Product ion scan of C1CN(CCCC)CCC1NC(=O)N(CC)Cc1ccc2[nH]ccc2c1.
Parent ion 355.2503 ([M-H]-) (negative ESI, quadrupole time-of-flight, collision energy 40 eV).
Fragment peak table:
Big peaks (> 30 %): 226.193
Mid-size peaks (5–30 %): 173.108 / 130.067 / 129.058 / 87.057
Small peaks (≤ 5 %): 284.215
